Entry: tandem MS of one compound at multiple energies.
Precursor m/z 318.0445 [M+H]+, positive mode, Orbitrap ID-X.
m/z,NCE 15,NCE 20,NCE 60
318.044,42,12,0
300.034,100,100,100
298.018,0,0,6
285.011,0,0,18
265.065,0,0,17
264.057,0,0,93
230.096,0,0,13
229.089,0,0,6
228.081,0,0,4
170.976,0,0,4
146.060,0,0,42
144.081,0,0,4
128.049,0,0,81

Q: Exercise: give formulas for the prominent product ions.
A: 300.034 C17H12Cl2N+; 265.065 C17H12ClN+; 264.057 C17H11ClN+; 230.096 C17H12N+; 128.049 C9H6N+
Q: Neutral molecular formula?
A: C17H13Cl2NO
Q: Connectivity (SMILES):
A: OC(Cc1ccc2ccccc2n1)c1ccc(Cl)c(Cl)c1
Q: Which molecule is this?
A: 1-(3,4-dichlorophenyl)-2-(2-quinolinyl)ethanol
